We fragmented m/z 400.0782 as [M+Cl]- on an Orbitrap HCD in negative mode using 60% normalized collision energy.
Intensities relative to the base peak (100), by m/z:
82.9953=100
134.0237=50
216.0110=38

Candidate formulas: C21H19NO3S (+0.6 ppm), C13H20F5NO3S (+1.1 ppm), C11H17F2N7O3S (+1.7 ppm), C13H23N3O5S2 (+2.4 ppm); 52 CHNOPSFCl formulas within 5 ppm. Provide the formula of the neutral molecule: C21H19NO3S. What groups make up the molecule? amide, ketone, benzene ring, thiophene. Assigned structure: Cc1ccc(C(=O)COc2cccc(NC(=O)c3cccs3)c2)cc1C.
